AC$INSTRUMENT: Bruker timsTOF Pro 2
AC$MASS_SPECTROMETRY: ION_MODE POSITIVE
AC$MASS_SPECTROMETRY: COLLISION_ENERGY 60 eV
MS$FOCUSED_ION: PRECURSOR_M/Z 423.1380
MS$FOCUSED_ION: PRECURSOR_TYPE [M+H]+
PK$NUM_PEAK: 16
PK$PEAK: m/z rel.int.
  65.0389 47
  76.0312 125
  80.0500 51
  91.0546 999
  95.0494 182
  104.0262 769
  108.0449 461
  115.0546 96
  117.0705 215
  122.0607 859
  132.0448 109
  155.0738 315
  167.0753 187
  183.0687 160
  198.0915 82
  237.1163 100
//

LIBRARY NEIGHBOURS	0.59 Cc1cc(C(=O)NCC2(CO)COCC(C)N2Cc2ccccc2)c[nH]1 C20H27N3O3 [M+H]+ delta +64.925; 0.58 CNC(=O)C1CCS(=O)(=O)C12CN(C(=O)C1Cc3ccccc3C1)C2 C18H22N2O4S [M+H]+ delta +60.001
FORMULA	C23H22N2O4S
FRAGMENTS	122.0607 C7H8NO+, 104.0262 C7H4O+, 91.0546 C7H7+
SMILES	COc1ccc(NS(=O)(=O)c2ccc(C(=O)N3CC(c4ccccc4)C3)cc2)cc1
